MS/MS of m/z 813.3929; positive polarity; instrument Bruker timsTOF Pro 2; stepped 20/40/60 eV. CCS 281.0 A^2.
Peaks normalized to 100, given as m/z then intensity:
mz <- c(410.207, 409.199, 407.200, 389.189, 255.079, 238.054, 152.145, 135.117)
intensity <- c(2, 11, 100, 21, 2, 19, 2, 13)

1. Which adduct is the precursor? [2M+H]+
2. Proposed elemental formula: C21H30N2O4S
3. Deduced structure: N(C1CC1)S(=O)(=O)c1ccc(C)c(C(=O)NCC2CCC3(CCCCC3)O2)c1
